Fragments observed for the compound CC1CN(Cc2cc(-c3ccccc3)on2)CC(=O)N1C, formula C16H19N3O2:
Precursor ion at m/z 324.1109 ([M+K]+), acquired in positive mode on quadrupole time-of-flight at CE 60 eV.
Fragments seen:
strong (>30%): 72.045 [C3H6NO+] 86.005 182.000 [C9H5KNO+] 196.016 [C10H7KNO+]
medium (5-30%): 96.007 120.081 123.021 [C5H8KO+] 152.975 169.005 193.999 [C10H5KNO+] 208.014
